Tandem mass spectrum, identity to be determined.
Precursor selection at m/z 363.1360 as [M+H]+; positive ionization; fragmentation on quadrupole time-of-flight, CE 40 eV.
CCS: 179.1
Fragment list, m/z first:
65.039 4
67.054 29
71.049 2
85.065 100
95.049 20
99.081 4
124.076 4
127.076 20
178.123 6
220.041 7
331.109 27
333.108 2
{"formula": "C16H21F3N2O2S", "smiles": "COCCC1(C(=O)N2CCC(c3nc(C(F)(F)F)cs3)CC2)CC1"}
